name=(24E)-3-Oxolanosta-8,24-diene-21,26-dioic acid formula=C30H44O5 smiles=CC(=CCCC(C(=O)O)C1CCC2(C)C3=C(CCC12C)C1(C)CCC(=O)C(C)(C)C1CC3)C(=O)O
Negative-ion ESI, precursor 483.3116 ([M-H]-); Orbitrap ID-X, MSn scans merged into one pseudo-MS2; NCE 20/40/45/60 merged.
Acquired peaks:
73.0292 / 3 (C3H5O2-);
97.0657 / 2 (C6H9O-);
339.2668 / 5 (C24H35O-);
371.2567 / 15 (C24H35O3-);
421.3087 / 4 (C29H41O2-);
439.3195 / 100 (C29H43O3-);
483.3096 / 63 (C30H43O5-)
